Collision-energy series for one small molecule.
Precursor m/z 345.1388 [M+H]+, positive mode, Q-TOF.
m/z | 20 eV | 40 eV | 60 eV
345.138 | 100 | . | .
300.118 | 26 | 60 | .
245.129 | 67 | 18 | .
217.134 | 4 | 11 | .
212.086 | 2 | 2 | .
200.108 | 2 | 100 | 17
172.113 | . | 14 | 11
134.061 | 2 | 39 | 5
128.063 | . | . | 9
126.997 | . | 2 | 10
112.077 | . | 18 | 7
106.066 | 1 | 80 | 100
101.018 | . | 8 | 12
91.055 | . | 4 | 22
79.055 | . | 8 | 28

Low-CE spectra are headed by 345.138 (C17H21N4O2S+); high-CE spectra are headed by 106.066 (C7H8N+).
MS2 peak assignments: 300.118 C16H18N3OS+, 245.129 C14H17N2O2+, 217.134 C13H17N2O+, 200.108 C13H14NO+, 172.113 C12H14N+, 134.061 C8H8NO+, 112.077 C6H10NO+, 106.066 C7H8N+
What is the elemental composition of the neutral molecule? C17H20N4O2S
Q: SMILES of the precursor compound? s1ccnc1NC(=O)C1CCN(C(C(N)=O)c2ccccc2)CC1
